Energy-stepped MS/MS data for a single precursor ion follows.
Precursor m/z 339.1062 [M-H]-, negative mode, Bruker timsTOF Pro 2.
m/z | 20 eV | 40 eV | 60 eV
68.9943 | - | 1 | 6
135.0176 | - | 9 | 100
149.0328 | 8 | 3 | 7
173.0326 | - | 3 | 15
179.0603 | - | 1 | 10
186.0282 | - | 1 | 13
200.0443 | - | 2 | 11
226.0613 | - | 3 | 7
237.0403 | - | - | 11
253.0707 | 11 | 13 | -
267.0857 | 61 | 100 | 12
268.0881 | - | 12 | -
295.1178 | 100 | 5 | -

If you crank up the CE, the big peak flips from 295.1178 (C14H14F3N4-) to 135.0176 (C4H2F3N2-).
Q: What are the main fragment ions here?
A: 295.1178 C14H14F3N4-, 267.0857 C12H10F3N4-, 253.0707 C11H8F3N4-, 237.0403 C10H4F3N4-, 173.0326 C7H4F3N2-, 135.0176 C4H2F3N2-
Q: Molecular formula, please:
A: C15H15F3N4O2
Q: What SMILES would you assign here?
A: c1(C=Cc2cc(C(F)(F)F)nn2C)ncc(C(=O)O)c(C(C)C)n1
